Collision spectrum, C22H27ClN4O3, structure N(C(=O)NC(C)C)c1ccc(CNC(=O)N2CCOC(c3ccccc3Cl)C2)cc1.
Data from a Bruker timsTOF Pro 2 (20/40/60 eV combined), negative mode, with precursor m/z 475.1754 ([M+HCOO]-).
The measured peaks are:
104.050 [3] / 153.012 [12] / 189.104 [10] / 196.053 [18] / 239.059 [35] / 429.171 [100]
CCS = 220.4
